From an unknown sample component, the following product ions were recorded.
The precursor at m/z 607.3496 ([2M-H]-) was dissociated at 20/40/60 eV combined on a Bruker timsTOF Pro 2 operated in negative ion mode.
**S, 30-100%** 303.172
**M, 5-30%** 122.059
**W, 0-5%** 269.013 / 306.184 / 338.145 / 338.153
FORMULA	C17H24N2O3
SMILES	Cc1ccc(NC(=O)C2COCCN2C2CCCC2)cc1O
